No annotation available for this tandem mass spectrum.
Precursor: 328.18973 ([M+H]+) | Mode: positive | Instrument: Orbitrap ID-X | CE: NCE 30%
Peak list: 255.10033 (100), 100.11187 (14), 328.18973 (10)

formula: C15H26ClN5O
smiles: N1(c2cnn(CCN(CC)CC)c(=O)c2Cl)CCN(C)CC1
